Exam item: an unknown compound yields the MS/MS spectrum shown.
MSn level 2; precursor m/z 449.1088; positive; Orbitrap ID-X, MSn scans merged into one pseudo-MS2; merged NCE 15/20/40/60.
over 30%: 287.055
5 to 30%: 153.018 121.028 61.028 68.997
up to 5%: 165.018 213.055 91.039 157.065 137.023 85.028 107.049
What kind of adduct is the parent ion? [M+H]+
What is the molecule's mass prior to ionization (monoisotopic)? 448.1006
State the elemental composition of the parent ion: C21H21O11+
Main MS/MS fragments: 287.055 C15H11O6+; 153.018 C7H5O4+; 61.028 C2H5O2+
Fragment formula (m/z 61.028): C2H5O2+
Which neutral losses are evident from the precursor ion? C6H10O5 (an anhydrohexose) to 287.055
What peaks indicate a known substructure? 153.018 = flavonoid A-ring RDA ion (1,3A+)
Provide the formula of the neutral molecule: C21H20O11
Calculate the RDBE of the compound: 12
Class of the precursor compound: Phenylpropanoids and polyketides > Flavonoids > Flavonoid glycosides
Origin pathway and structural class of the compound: Shikimates and Phenylpropanoids / Flavonoids / Flavonols
What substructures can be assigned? phenol, alcohol, glycoside, benzene ring
Resolved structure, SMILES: O=c1c(OC2OC(CO)C(O)C(O)C2O)c(-c2ccc(O)cc2)oc2cc(O)cc(O)c12
Occurs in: Camellia sinensis, Phaseolus vulgaris and others
